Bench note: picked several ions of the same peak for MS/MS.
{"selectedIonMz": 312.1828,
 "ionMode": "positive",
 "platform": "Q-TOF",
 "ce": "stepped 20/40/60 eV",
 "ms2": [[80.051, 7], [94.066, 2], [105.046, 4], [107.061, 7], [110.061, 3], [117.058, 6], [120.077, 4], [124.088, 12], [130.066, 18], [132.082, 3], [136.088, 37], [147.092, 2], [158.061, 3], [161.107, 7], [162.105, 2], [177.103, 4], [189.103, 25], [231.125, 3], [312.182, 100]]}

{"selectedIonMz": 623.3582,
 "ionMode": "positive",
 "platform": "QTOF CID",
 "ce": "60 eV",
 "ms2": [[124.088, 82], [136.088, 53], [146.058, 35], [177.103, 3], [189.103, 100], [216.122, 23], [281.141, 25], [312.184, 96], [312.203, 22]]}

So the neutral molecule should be 311.1755 from 312.1828 as [M+H]+, 311.1755 from 623.3582 as [2M+H]+.
1. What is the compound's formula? C17H21N5O
2. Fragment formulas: from the [M+H]+ precursor, 189.103 C11H13N2O+, 161.107 C10H13N2+, 136.088 C7H10N3+, 130.066 C9H8N+, 124.088 C6H10N3+
3. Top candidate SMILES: Cc1cnc(NCC2CC(=O)N(C)C2c2ccncc2)nc1C
